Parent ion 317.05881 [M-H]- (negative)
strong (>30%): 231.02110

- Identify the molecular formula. C17H15ClO4
- Assign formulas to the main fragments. 231.02110 C13H8ClO2-
- What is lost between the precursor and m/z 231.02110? C4H6O2
- SMILES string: C(=O)(O)C(C)(C)Oc1ccc(C(=O)c2ccc(Cl)cc2)cc1
- Identify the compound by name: Fenofibric acid
- Which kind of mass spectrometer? Orbitrap ID-X
- CE: NCE 15
